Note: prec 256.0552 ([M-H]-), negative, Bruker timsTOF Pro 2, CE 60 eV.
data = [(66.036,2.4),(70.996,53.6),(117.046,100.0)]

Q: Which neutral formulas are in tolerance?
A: C13H11N3OS (+0.8 ppm), C11H13FNO3P (+3.0 ppm), C11H16NO2PS (-5.7 ppm), C18H8FN (-6.2 ppm), C5H7F4N7O (-9.1 ppm); 25 CHNOPSFCl formulas within 10 ppm
Q: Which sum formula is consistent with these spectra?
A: C13H11N3OS
Q: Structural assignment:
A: Cc1nc(CC(=O)Nc2ccc(C#N)cc2)cs1
